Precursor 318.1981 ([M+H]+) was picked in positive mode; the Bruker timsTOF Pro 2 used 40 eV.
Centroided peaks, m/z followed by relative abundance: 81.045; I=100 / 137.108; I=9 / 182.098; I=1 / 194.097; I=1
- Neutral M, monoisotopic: 317.1903
- Which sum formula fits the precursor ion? C18H25FN3O+
- Note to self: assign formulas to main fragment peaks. 81.045 C4H5N2+
- Which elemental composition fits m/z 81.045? C4H5N2+
- Loss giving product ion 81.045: C14H20FNO
- Deduce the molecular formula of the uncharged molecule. C18H24FN3O
- How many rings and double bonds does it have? 8
- Present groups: tertiary amine; benzene ring; morpholine; pyrazole; aryl fluoride
- Resolved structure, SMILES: CC(C)(C)n1cc(CN2CCOC(c3cccc(F)c3)C2)cn1
- Which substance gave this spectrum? 4-[(1-tert-butyl-1H-pyrazol-4-yl)methyl]-2-(3-fluorophenyl)morpholine
